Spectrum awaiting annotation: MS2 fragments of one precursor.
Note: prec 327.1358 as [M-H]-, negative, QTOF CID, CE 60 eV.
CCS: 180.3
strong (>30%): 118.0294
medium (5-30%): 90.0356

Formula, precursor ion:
C18H19N2O4-
Mass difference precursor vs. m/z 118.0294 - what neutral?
C11H15NO3
Formula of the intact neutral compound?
C18H20N2O4
Can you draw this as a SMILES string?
N#Cc1ccc(OCC(=O)N2C(C(=O)O)CC3CCCCC32)cc1
